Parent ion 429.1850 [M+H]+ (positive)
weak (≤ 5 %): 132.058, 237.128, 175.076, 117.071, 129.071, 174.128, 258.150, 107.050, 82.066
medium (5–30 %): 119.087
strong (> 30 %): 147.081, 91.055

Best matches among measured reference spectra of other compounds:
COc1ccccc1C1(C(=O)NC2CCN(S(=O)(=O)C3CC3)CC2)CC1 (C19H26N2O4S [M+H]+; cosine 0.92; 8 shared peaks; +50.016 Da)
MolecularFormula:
C23H28N2O4S
MS2 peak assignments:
175.076 C11H11O2+, 174.128 C12H16N+, 147.081 C10H11O+, 132.058 C9H8O+, 129.071 C10H9+, 119.087 C9H11+, 117.071 C9H9+, 91.055 C7H7+
Candidate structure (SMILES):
COc1ccccc1C1(C(=O)NC2CCN(S(=O)(=O)Cc3ccccc3)CC2)CC1
Q: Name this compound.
1-(2-methoxyphenyl)-N-(1-phenylmethanesulfonylpiperidin-4-yl)cyclopropane-1-carboxamide
MS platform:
Bruker timsTOF Pro 2
CE:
40 eV
CCS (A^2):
200.1
